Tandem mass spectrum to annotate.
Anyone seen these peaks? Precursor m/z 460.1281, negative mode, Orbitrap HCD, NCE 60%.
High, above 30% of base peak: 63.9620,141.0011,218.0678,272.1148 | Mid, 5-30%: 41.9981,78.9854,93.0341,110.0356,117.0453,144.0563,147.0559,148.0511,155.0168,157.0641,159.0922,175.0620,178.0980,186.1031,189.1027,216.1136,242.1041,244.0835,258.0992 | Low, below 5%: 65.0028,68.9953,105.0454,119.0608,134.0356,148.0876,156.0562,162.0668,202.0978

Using [M+HCOO]-, the arithmetic 460.1281 - 44.9982 gives 415.1299 Da for M.
The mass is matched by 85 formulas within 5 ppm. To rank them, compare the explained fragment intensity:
C20H22FN5S2 -0.4 ppm, 99%
C13H22N9O3PS -1.2 ppm, 99%
C14H22ClN9O2S -1.6 ppm, 99%
C19H21N5O4S -3.7 ppm, 99%
C15H25F3N3O3PS -1.8 ppm, 96%
Fragment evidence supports C19H21N5O4S and C20H22FN5S2 equally; accepted formula C19H21N5O4S at -3.7 ppm with RDBE 12.
Explained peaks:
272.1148 C13H14N5O2-, loss of C7H8O4S
218.0678 C9H8N5O2-, loss of C11H14O4S
178.0980 C9H12N3O-, loss of C11H10N2O5S
141.0011 C6H5O2S-, loss of C14H17N5O4
63.9620 O2S-, loss of C20H22N5O4
Likely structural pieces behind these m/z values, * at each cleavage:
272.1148 *CC(CC)NC(=O)c1cnn(-c2ccc(=O)[nH]n2)c1C
218.0678 *NC(=O)c1cnn(-c2ccc(=O)[nH]n2)c1C
178.0980 *CC(CC)NC(=O)c1cnn(*)c1C
141.0011 *S(=O)(=O)c1ccccc1
What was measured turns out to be CCC(CS(=O)(=O)c1ccccc1)NC(=O)c1cnn(-c2ccc(=O)[nH]n2)c1C, i.e. C19H21N5O4S.
